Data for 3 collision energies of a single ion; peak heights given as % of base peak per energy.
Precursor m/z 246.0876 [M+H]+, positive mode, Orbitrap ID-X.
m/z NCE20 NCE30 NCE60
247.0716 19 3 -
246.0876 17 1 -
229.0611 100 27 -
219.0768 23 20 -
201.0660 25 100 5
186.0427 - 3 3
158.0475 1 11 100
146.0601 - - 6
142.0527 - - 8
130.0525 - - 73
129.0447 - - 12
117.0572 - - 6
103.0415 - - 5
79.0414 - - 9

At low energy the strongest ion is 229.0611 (C12H9N2O3+), but at high energy 158.0475 (C9H6N2O+) outgrows it.
FORMULA	C12H11N3O3
SMILES	COc1cc(C(N)=O)nc(-c2ccccn2)c1O
NAME	Dipyrimicin B
